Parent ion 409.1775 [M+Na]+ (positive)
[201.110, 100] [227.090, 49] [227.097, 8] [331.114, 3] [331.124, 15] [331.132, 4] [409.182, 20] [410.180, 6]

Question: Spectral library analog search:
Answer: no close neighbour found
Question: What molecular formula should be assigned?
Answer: C19H26N6OS
Question: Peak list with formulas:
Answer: 227.090 C10H12N4NaO+; 201.110 C9H14N4Na+
Question: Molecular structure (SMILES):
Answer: c1cnnc(N2CCC(NC(=O)Nc3nc4c(s3)CC(CC)CC4)CC2)c1
Question: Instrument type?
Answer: Bruker timsTOF Pro 2
Question: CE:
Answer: 20 eV
Question: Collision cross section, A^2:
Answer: 206.1
